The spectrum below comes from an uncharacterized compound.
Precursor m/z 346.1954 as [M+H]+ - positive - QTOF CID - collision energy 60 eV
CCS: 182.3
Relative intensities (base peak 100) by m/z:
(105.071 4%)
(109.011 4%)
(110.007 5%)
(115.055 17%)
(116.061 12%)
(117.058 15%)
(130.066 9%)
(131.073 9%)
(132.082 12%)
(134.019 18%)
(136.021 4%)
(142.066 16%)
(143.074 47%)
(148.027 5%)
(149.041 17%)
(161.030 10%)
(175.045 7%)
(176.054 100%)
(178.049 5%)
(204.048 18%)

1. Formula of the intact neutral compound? C19H27N3OS
2. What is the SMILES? CCN1CCCC(CNC(=O)c2c(-n3cccc3)sc(C)c2C)C1
